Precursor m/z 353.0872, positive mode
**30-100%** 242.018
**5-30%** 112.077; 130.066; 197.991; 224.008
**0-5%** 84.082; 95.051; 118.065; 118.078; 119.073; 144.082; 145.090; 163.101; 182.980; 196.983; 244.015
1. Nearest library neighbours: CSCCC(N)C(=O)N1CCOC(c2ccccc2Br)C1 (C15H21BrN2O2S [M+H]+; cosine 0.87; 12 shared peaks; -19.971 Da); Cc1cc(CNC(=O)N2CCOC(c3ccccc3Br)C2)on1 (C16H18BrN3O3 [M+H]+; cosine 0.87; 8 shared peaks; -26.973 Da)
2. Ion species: [M+H]+
3. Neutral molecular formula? C16H21BrN2O2
4. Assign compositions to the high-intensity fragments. 242.018 C10H13BrNO+, 224.008 C10H11BrN+, 197.991 C8H9BrN+, 130.066 C9H8N+, 112.077 C6H10NO+
5. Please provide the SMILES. NC1CCCC1C(=O)N1CCOC(c2ccccc2Br)C1
6. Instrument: Bruker timsTOF Pro 2
7. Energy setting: 40 eV
